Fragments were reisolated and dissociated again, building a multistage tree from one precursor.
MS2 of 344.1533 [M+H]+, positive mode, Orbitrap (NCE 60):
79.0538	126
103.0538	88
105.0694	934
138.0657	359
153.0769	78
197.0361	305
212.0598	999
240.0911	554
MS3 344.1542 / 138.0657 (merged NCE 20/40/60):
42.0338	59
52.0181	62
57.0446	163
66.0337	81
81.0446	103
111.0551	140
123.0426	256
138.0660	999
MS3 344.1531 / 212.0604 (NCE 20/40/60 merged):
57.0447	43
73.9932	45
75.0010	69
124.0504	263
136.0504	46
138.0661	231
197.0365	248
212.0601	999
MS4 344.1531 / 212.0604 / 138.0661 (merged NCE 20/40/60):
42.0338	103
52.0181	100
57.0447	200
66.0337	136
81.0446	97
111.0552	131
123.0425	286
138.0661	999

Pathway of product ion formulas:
C17H22N5OS+, minus C10H12 gives C7H10N5OS+
Which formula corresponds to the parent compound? C17H21N5OS. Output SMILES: CCn1c(SCCc2ccccc2)nnc1-c1cn(C)nc1OC.
